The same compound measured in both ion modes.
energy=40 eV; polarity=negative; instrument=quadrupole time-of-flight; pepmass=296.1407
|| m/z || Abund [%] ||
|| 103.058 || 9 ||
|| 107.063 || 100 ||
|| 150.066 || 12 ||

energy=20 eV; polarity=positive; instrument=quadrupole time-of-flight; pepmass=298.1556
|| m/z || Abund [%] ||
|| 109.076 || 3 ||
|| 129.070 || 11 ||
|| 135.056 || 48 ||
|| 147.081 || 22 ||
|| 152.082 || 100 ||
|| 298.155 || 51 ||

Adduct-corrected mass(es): 297.1480 from 296.1407 as [M-H]-, 297.1483 from 298.1556 as [M+H]+.
Q: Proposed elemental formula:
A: C17H19N3O2
Q: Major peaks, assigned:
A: from the [M+H]+ precursor, 152.082 C7H10N3O+, 147.081 C10H11O+, 135.056 C7H7N2O+, 129.070 C10H9+, 109.076 C6H9N2+
Q: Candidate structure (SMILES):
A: O=C(NC1c2ccccc2CCC1O)c1cnn2c1CCC2
